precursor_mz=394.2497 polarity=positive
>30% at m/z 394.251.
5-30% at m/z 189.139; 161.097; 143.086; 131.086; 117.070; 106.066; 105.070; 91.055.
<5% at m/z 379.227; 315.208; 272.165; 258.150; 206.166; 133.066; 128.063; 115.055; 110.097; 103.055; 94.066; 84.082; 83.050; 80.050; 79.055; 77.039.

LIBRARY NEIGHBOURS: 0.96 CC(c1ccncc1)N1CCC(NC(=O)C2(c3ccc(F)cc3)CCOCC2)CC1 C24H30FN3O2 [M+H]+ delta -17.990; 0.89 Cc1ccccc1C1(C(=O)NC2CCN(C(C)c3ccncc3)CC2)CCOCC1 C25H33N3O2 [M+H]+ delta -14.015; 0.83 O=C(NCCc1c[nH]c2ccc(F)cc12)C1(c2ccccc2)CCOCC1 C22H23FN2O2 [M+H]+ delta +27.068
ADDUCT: [M+H]+
CANDIDATE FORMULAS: C11H30F3N9O3 (+0.1 ppm), C24H31N3O2 (+2.0 ppm), C29H31N (-8.2 ppm); 36 CHNOPSFCl formulas within 10 ppm
FORMULA: C24H31N3O2
GROUPS: amide; tertiary amine; benzene ring; pyridine; piperidine
SMILES: c1ccccc1C1(C(=O)NC2CCN(C(C)c3ccncc3)CC2)CCOCC1
INSTRUMENT: Bruker timsTOF Pro 2
COLLISION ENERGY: stepped 20/40/60 eV
CCS: 197.7
